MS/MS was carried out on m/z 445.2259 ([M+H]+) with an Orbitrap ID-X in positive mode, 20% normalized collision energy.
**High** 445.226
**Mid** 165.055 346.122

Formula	C23H32N4O3S
Groups	amide; methoxy; tertiary amine; benzene ring; piperidine; piperazine; thiazole
Smiles	COc1ccc(C(=O)N2CCN(c3nc(CN4CCC(C)CC4)cs3)CC2)c(OC)c1
Name	1-(2,4-DIMETHOXYBENZOYL)-4-{4-[(4-METHYLPIPERIDIN-1-YL)METHYL]-1,3-THIAZOL-2-YL}PIPERAZINE
